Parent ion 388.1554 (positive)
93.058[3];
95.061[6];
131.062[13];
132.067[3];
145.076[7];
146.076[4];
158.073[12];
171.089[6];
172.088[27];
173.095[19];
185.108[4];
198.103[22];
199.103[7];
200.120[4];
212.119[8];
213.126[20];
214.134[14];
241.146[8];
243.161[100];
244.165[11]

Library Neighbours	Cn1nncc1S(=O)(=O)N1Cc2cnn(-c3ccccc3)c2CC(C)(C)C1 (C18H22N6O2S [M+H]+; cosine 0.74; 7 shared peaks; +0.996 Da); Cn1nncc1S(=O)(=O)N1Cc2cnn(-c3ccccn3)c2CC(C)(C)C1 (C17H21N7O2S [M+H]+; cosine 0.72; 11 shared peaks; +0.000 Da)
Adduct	[M+H]+
Formula	C17H21N7O2S
Smiles	Cn1nncc1S(=O)(=O)N1Cc2cnn(-c3ccncc3)c2CC(C)(C)C1
Instrument	Bruker timsTOF Pro 2
Collision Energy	60 eV
Ccs	189.5
